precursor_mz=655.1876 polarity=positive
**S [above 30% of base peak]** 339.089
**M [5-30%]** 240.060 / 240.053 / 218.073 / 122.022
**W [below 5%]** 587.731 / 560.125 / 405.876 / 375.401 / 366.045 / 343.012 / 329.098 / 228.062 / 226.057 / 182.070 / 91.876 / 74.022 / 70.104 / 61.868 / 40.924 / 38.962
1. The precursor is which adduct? [2M+Na]+
2. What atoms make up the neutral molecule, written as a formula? C15H16N4O2S
3. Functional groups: amide; benzene ring
4. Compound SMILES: CC(=O)NCC(=O)Nc1nnc(C2(c3ccccc3)CC2)s1
5. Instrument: Bruker timsTOF Pro 2
6. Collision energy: 60 eV
7. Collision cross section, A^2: 293.5
